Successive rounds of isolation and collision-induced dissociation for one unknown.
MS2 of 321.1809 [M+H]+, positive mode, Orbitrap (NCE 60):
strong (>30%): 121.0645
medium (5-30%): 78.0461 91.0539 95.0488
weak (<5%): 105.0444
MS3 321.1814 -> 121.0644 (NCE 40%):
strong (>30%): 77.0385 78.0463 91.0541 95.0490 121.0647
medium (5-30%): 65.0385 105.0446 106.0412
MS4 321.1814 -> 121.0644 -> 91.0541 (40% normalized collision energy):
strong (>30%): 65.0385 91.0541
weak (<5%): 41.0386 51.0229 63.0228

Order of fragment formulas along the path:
C17H25N2O4+ -(C9H16N2O3)-> C8H9O+ -(CH2O)-> C7H7+
formula	C17H24N2O4
smiles	COc1ccc(COCC(=O)N2CCCC2C(=O)N(C)C)cc1
